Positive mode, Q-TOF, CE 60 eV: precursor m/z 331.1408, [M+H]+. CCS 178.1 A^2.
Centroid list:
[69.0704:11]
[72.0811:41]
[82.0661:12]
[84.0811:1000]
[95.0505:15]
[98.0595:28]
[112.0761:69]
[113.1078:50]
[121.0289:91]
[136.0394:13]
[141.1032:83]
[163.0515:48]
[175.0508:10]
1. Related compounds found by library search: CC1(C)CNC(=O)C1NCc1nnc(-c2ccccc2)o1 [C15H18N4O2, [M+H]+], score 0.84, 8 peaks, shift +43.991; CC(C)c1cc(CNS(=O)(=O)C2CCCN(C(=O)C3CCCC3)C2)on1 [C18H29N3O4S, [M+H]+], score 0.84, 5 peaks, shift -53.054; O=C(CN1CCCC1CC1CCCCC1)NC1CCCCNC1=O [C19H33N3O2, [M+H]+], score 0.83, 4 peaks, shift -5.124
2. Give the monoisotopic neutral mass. 330.1328
3. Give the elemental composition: C16H18N4O4
4. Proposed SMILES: CC1(C)CNC(=O)C1NCc1nc(-c2ccc3c(c2)OCO3)no1
